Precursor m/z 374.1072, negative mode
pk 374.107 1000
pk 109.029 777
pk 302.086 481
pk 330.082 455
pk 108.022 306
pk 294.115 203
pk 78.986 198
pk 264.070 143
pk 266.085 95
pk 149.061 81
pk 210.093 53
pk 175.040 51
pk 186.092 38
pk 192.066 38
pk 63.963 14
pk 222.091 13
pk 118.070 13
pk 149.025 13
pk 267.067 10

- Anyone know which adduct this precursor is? [M-H]-
- Determine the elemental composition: C19H21NO5S
- Fragment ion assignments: 330.082 C17H16NO4S-, 302.086 C16H16NO3S-, 294.115 C18H16NO3-, 109.029 C6H5O2-, 108.022 C6H4O2-
- Enter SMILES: CC1Oc2ccccc2OC1C(=O)NCc1ccc(CS(C)(=O)=O)cc1
- Instrument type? Bruker timsTOF Pro 2
- CE: 20 eV
- CCS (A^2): 196.4
